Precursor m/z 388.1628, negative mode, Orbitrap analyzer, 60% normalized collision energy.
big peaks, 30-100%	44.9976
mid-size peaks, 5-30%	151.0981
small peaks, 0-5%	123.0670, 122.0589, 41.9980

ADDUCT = [M+HCOO]-
NEUTRAL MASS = 343.1644
CANDIDATE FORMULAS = C9H23ClFN9O2 (-0.4 ppm), C17H21N5O3 (+0.5 ppm), C13H25F3N3O2P (+2.8 ppm), C12H22ClN9O (+3.0 ppm), C16H25NO7 (+4.4 ppm); 22 CHNOPSFCl formulas within 5 ppm
FORMULA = C17H21N5O3
FRAGMENTS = 44.9976 CHO2-; 41.9980 CNO-
DIAGNOSTIC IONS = 41.9980 = cyanate
GROUPS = amide; benzene ring; pyrimidine
SMILES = CCNc1cc(NCCNC(=O)c2ccc3c(c2)OCO3)nc(C)n1
